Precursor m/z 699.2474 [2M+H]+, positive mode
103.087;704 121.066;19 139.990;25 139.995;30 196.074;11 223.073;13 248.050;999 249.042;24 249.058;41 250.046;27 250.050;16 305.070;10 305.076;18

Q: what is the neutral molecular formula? C15H19N5O3S
Main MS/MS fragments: 103.087 C4H11N2O+
Calculate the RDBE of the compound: 9
Any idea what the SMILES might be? CCNC(=O)CNC(=O)Nc1nnc(Cc2cccc(OC)c2)s1
Compound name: N-ethyl-2-[({5-[(3-methoxyphenyl)methyl]-1,3,4-thiadiazol-2-yl}carbamoyl)amino]acetamide
Instrument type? Bruker timsTOF Pro 2
Which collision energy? 60 eV
Collision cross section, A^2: 265.5
